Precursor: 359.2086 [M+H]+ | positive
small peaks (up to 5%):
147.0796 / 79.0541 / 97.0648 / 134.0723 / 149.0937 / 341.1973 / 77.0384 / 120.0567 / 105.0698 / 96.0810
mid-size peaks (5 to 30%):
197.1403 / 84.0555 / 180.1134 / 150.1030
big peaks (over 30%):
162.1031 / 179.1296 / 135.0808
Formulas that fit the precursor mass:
C19H26N4O3 (+2.3 ppm), C16H30ClF3N2O (+4.0 ppm), C12H31FN6OS2 (+7.9 ppm), C24H26N2O (-8.9 ppm); 44 CHNOPSFCl formulas within 10 ppm
So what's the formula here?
C19H26N4O3
What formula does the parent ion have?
C19H27N4O3+
Give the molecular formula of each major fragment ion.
197.1403 C9H17N4O+, 179.1296 C9H15N4+, 162.1031 C9H12N3+, 135.0808 C9H11O+, 84.0555 C3H6N3+
If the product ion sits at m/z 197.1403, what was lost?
C10H10O2
Which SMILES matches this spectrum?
COc1cc(CC(=O)NCC2CC(c3nncn3C)CC2O)ccc1C
MS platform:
Bruker timsTOF Pro 2
Which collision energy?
40 eV
CCS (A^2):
190.2
